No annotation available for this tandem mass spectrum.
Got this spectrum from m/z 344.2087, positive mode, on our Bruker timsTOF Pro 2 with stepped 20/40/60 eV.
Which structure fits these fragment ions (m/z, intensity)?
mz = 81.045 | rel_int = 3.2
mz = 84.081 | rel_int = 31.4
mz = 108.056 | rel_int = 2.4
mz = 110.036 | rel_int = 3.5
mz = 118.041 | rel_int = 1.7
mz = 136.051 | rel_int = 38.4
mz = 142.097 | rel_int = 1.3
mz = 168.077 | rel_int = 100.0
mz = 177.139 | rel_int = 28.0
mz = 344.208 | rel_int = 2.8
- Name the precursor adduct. [M+H]+
- Annotate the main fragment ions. 168.077 C7H10N3O2+, 136.051 C6H6N3O+, 84.081 C5H10N+
- Propose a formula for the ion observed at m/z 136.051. C6H6N3O+
- How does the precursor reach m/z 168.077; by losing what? C11H16N2
- Molecular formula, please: C18H25N5O2
- Rings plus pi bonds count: 9
- Structural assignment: COCCn1ccc(NC(=O)N2CCCC(Nc3ccccc3)C2)n1
